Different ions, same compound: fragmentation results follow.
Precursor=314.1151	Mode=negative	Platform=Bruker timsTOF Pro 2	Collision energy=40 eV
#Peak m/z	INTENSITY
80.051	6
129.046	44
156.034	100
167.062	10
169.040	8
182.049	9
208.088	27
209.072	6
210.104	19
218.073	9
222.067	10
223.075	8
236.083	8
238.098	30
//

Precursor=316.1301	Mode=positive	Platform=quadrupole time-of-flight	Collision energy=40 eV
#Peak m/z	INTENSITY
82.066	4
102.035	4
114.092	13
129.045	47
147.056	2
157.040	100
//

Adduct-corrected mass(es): 315.1224 from 314.1151 as [M-H]-; 315.1228 from 316.1301 as [M+H]+.
1. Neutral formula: C16H17N3O4
2. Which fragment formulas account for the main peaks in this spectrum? from the [M-H]- precursor, 238.098 C14H12N3O-, 210.104 C13H12N3-, 208.088 C13H10N3-, 156.034 C9H4N2O-, 129.046 C8H5N2-
3. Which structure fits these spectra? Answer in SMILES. COCC1(C(=O)O)CCCN1C(=O)c1cccc2nccnc12
